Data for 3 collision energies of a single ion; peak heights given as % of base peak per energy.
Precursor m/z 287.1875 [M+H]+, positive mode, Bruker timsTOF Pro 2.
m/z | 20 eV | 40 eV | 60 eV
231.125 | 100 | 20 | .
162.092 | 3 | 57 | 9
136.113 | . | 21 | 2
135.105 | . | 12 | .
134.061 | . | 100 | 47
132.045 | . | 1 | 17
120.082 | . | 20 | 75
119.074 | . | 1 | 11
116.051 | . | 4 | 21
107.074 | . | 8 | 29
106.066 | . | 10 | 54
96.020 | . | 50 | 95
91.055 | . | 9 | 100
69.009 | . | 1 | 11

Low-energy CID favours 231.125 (C12H15N4O+), whereas high-energy CID favours 91.055 (C7H7+).
Fragments: 231.125 C12H15N4O+; 162.092 C10H12NO+; 136.113 C9H14N+; 135.105 C9H13N+; 134.061 C8H8NO+; 132.045 C8H6NO+; 120.082 C8H10N+; 119.074 C8H9N+
Formula: C16H22N4O
Smiles: CCN(C(=O)c1ncn(C(C)(C)C)n1)c1ccccc1C
